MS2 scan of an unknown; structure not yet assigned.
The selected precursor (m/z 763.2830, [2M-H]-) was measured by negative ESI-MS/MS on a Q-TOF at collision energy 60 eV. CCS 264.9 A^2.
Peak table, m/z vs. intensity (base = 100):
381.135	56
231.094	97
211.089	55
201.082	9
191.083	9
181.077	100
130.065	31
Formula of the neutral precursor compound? C20H19FN4O3
What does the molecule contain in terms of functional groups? amide, benzene ring, pyridine, pyrazole, aryl fluoride
Structure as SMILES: O=C(NCc1ccnc(O)c1)C1CCOC1c1cnn(-c2ccccc2F)c1
Name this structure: (2S,3S)-2-[1-(2-fluorophenyl)-1H-pyrazol-4-yl]-N-[(2-hydroxypyridin-4-yl)methyl]oxolane-3-carboxamide
